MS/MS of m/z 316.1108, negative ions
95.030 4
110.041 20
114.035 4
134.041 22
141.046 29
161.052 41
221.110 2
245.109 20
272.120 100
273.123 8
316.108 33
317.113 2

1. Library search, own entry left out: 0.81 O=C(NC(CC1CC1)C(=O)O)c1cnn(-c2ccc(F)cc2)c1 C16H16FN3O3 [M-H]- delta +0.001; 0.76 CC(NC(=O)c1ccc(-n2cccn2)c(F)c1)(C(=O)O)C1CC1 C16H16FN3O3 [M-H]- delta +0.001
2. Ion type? [M-H]-
3. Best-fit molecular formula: C16H16FN3O3
4. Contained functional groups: carboxylic acid; amide; benzene ring; pyrrolidine; pyrazole; aryl fluoride
5. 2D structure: O=C(O)CC1CCCN1C(=O)c1cnn(-c2ccccc2F)c1
6. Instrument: Bruker timsTOF Pro 2
7. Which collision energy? stepped 20/40/60 eV
8. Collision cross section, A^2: 174.7
